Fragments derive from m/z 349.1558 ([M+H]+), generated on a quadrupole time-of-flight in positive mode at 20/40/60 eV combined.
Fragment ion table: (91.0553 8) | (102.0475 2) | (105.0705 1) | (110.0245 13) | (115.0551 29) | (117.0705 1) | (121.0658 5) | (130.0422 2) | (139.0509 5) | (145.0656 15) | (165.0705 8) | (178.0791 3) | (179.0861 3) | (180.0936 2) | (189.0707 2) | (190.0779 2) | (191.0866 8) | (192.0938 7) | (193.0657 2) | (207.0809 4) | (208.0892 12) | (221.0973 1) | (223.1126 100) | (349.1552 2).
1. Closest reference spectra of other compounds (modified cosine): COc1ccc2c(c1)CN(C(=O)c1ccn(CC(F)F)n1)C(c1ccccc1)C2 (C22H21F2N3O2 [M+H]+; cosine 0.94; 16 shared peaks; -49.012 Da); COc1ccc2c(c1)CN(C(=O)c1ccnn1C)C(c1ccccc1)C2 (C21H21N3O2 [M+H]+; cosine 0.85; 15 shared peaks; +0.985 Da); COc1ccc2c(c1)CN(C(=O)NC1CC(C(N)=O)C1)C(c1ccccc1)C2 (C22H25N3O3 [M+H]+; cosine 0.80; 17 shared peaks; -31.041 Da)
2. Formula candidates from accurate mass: C21H20N2O3 (+3.2 ppm), C21H20F4 (-4.6 ppm), C9H26FN6O3PS (-6.8 ppm), C14H27ClF2O5 (-8.6 ppm), C18H22ClFN4 (-9.1 ppm); 67 CHNOPSFCl formulas within 10 ppm
3. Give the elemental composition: C21H20N2O3
4. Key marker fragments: 121.0658 = methoxybenzyl, 91.0553 = benzyl/tropylium
5. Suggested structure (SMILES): COc1ccc2c(c1)CN(C(=O)c1ncoc1C)C(c1ccccc1)C2
